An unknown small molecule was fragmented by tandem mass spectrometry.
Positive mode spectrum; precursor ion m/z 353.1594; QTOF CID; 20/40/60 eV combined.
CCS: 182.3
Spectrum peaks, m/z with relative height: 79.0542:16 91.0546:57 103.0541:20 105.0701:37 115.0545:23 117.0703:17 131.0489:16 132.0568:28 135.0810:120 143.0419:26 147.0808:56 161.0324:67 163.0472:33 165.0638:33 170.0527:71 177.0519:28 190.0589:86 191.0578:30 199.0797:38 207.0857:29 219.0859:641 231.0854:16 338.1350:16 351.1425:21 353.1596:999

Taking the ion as [M+H]+, the neutral mass is 353.1594 - 1.0073 = 352.1521 Da.
Taking C17H19F3N4O from the 60 candidates at 10 ppm (+2.9 ppm error, RDBE 9).
Explained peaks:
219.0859 C8H10F3N4+, loss of C9H10O
190.0589 C7H7F3N3+, loss of C10H13NO
170.0527 C7H6F2N3+, loss of C10H14FNO
161.0324 C6H4F3N2+, loss of C11H16N2O
147.0808 C10H11O+, loss of C7H9F3N4
135.0810 C9H11O+, loss of C8H9F3N4
91.0546 C7H7+, loss of C10H13F3N4O; benzyl/tropylium
ID: COc1ccc2c(c1)CN(c1nc(N(C)C)cc(C(F)(F)F)n1)CC2  FORMULA: C17H19F3N4O
